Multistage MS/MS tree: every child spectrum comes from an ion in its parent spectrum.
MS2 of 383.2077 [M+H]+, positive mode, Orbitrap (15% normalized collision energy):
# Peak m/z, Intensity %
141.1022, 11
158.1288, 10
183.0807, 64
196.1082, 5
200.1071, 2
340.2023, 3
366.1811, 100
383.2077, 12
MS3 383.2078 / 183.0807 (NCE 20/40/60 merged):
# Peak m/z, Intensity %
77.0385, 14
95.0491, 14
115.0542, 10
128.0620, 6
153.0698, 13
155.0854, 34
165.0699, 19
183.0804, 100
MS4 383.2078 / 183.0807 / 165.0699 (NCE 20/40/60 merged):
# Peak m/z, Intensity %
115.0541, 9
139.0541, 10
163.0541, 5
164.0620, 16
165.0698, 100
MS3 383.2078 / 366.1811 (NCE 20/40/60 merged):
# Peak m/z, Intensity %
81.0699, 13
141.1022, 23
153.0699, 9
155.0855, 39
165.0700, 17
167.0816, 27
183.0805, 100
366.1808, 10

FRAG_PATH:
C21H27N4O3+, minus C8H16N4O2 gives C13H11O+, minus H2O gives C13H9+
C21H27N4O3+, minus H3N gives C21H24N3O3+
Q: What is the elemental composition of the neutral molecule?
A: C21H26N4O3
Q: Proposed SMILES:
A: C1CCC(CNC(N)=O)CN1C(=O)NCc1ccccc1Oc1ccccc1
Q: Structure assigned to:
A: 3-[(carbamoylamino)methyl]-N-[(2-phenoxyphenyl)methyl]piperidine-1-carboxamide
